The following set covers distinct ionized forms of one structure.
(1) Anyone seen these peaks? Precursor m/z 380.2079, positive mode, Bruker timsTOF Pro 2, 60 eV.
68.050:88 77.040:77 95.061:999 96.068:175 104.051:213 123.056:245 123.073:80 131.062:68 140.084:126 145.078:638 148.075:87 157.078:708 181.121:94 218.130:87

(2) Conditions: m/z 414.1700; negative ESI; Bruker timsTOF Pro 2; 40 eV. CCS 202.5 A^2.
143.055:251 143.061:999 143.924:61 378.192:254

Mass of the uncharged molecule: 379.2006 from 380.2079 as [M+H]+, 379.2006 from 414.1700 as [M+Cl]-.
- Identify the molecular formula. C21H25N5O2
- Assign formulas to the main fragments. from the [M+Cl]- precursor, 378.192 C21H24N5O2-; 143.061 C9H7N2-
- Connectivity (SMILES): Cn1cncc1CC(=O)NC1CC(Cn2ccnc2-c2ccccc2)CC1O
